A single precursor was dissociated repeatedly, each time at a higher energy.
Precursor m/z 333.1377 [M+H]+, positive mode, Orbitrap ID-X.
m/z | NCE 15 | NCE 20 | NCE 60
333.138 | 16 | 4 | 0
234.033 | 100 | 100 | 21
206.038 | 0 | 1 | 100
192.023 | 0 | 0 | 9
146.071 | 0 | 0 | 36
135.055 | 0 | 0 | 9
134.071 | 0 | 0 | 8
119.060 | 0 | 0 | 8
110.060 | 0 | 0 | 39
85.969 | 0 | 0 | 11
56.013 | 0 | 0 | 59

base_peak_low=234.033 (C10H8N3O2S+); base_peak_high=206.038 (C9H8N3OS+)
Fragments	234.033 C10H8N3O2S+; 206.038 C9H8N3OS+; 110.060 C6H8NO+; 85.969 C2NOS+; 56.013 C2H2NO+
Formula	C16H20N4O2S
Smiles	n1c(SCC(=O)NC2CCCCC2)nc2c(C)cccn2c1=O
